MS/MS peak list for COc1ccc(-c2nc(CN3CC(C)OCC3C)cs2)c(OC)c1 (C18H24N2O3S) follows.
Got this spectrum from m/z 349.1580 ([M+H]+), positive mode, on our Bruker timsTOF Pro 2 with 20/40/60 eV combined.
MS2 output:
70.9954;9 133.0534;4 137.0602;7 [C8H9O2+] 149.0485;7 164.0714;30 190.0864;3 219.0354;3 [C11H9NO2S+] 234.0591;100 [C12H12NO2S+]
236.0585;7 349.1590;46 [C18H25N2O3S+]
CCS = 185.0
